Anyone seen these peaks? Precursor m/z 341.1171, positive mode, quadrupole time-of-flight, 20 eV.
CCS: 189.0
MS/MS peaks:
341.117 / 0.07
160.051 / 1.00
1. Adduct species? [M+H]+
2. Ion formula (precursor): C18H18ClN4O+
3. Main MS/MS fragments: 160.051 C8H6N3O+
4. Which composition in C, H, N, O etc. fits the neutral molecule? C18H17ClN4O
5. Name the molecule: 5-methyl-N-[(1r,3r)-3-(3-chlorophenyl)cyclobutyl]pyrazolo[1,5-a]pyrimidine-3-carboxamide
6. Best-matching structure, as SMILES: C1C(NC(=O)c2cnn3ccc(C)nc23)CC1c1cccc(Cl)c1
